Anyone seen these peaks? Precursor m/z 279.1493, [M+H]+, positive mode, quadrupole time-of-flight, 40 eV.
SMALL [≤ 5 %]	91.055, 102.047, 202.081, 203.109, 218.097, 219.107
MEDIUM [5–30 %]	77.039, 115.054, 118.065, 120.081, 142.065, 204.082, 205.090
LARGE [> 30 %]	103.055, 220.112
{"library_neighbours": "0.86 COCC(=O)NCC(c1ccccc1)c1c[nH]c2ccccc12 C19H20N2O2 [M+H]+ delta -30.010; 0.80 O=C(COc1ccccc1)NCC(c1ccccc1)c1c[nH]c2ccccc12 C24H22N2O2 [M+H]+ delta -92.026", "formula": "C18H18N2O", "precursor_ion": "C18H19N2O+", "diagnostic_ions": "91.055 = benzyl/tropylium, 77.039 = phenyl", "smiles": "CC(=O)NCC(c1ccccc1)c1c[nH]c2ccccc12"}
